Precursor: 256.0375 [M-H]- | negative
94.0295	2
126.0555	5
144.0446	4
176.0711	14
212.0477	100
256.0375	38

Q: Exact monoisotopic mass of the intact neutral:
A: 257.0455
Q: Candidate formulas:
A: C6H13Cl2N5O2 (+0.6 ppm), C10H12NO5P (-2.1 ppm), C11H12ClNO4 (-2.8 ppm); 12 CHNOPSFCl formulas within 5 ppm
Q: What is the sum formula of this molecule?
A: C11H12ClNO4
Q: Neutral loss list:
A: CO2 (carbon dioxide) to 212.0477
Q: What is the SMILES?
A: COC(C)C(=O)Nc1ccc(Cl)c(C(=O)O)c1
Q: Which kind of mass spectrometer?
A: Orbitrap ID-X
Q: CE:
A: stepped or merged NCE 15/20/60
